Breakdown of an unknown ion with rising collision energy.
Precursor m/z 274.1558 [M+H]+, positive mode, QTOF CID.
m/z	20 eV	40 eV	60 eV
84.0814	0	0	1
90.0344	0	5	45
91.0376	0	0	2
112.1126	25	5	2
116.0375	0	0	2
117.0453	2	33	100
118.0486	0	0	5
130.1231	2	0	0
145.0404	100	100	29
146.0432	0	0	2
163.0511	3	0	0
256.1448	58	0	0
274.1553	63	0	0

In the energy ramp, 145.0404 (C8H5N2O+) starts as the base peak and 117.0453 (C7H5N2+) ends as it.
Which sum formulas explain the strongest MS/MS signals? 256.1448 C15H18N3O+, 145.0404 C8H5N2O+, 117.0453 C7H5N2+, 112.1126 C7H14N+, 90.0344 C6H4N+. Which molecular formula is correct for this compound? C15H19N3O2. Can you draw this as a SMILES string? CCC1(O)CCCN(C(=O)c2cc3cccnc3[nH]2)C1.
